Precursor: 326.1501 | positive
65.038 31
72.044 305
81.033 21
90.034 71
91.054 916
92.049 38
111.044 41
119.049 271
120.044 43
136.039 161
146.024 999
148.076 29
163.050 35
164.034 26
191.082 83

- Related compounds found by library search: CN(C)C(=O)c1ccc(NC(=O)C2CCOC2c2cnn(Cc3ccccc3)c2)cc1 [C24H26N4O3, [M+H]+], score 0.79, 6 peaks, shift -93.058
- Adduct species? [M+H]+
- Molecular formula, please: C18H19N3O3
- Peak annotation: 191.082 C10H11N2O2+; 146.024 C8H4NO2+; 120.044 C7H6NO+; 119.049 C8H7O+; 92.049 C6H6N+; 91.054 C7H7+; 90.034 C6H4N+; 72.044 C3H6NO+
- Can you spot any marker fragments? 91.054 = benzyl/tropylium
- how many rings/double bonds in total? 11
- Write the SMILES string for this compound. CN(C)C(=O)c1cccc(NC(=O)NC2COc3ccccc32)c1
- MS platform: Orbitrap ID-X
- CE: 60% (normalized)
